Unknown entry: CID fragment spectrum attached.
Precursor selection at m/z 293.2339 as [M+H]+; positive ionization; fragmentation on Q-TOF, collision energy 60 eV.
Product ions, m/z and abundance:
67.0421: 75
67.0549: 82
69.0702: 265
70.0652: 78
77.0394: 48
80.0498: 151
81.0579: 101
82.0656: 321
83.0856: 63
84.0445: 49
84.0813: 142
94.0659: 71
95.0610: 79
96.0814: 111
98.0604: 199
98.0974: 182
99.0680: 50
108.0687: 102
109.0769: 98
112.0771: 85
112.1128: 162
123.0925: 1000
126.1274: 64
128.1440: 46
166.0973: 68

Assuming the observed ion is [M+H]+, M is 293.2339 - 1.0073 = 292.2266 Da.
Even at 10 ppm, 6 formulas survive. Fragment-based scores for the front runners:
C16H28N4O +1.1 ppm, 100%
C13H29FN4O2 -2.8 ppm, 31%
C14H33N2O2P -4.6 ppm, 33%
C15H33ClN2O -5.2 ppm, 1%
C9H25FN10 +6.3 ppm, 53%
Flag: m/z 112.0771 has no C9H25FN10-derived formula; C16H28N4O gives C6H10NO+.
Formula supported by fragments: C16H28N4O, +1.1 ppm, RDBE 5.
Diagnostic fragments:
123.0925 C7H11N2+, loss of C9H18N2O
112.1128 C7H14N+, loss of C9H15N3O
98.0974 C6H12N+, loss of C10H17N3O
98.0604 C5H8NO+, loss of C11H21N3
82.0656 C5H8N+, loss of C11H21N3O
80.0498 C5H6N+, loss of C11H23N3O
69.0702 C5H9+, loss of C11H20N4O
Putative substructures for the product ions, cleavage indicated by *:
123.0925 *CCc1cnn(C)c1C
The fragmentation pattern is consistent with Cc1c(CCNC(=O)N2CCC(C)CC(C)C2)cnn1C, formula C16H28N4O.
